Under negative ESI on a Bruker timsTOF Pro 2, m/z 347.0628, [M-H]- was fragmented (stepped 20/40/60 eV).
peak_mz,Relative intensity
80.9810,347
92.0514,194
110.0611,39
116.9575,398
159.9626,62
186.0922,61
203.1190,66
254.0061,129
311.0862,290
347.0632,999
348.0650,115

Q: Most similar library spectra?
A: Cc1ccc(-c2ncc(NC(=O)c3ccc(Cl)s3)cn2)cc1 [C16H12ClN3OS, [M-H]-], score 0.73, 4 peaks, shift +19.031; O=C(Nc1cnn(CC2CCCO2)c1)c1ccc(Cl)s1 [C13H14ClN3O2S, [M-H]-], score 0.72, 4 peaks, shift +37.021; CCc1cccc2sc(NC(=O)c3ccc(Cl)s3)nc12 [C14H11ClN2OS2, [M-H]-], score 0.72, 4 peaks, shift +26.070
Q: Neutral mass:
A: 348.0699
Q: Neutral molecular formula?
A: C17H17ClN2O2S
Q: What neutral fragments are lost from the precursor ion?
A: ClH (hydrogen chloride) to 311.0862
Q: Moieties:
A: amide; benzene ring; piperidine; thiophene; aryl chloride
Q: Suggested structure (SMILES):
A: O=C(Nc1ccccc1)C1CCN(C(=O)c2ccc(Cl)s2)CC1
